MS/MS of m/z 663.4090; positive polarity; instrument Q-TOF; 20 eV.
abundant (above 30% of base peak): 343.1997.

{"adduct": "[2M+Na]+", "neutral_mass": "320.2100", "formula": "C18H28N2O3"}
